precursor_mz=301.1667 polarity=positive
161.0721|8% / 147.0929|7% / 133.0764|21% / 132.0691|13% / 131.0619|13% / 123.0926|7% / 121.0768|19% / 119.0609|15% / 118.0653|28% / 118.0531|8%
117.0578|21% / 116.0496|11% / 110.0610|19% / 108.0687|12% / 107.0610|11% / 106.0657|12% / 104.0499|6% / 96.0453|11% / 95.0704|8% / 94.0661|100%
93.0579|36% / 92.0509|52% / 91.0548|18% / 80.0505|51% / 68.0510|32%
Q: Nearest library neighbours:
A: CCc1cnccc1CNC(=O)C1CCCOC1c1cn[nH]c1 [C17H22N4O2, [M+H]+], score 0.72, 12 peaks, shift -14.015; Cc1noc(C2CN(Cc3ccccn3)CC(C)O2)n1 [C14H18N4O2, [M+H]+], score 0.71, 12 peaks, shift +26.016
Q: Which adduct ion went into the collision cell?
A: [M+H]+
Q: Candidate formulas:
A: C10H26Cl2N6 (-0.6 ppm), C16H20N4O2 (+2.7 ppm), C8H25ClN8S (-5.7 ppm); 25 CHNOPSFCl formulas within 10 ppm
Q: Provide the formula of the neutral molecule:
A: C16H20N4O2
Q: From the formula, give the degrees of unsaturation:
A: 9
Q: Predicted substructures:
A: lactam; secondary amine; pyridine
Q: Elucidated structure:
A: Cc1noc(C)c1CNC1CC(=O)N(C)C1c1cccnc1
Q: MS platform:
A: Bruker timsTOF Pro 2
Q: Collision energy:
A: 60 eV
Q: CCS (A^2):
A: 167.8
